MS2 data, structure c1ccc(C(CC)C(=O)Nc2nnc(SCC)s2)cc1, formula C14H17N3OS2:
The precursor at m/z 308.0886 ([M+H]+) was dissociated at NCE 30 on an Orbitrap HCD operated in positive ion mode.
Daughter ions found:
91.0540 / 0.139
119.0854 / 0.190
133.9840 / 0.050
162.0152 / 1.000
308.0885 / 0.088
